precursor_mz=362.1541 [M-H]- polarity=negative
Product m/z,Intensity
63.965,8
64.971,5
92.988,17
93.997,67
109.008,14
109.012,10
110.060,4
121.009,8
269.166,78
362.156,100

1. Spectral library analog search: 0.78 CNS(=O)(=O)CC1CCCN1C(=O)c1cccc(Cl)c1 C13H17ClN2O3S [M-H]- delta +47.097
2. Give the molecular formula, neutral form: C18H25N3O3S
3. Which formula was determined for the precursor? C18H24N3O3S-
4. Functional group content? amide; sulfonamide; benzene ring; piperidine
5. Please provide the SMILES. CNS(=O)(=O)N1CCC(C(=O)N2CC3CCC2c2ccccc23)CC1
6. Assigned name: 4-[(1S,8S)-9-azatricyclo[6.2.2.0,2,7]dodeca-2,4,6-triene-9-carbonyl]-N-methylpiperidine-1-sulfonamide
7. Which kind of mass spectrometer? Bruker timsTOF Pro 2
8. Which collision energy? 40 eV
9. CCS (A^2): 187.6
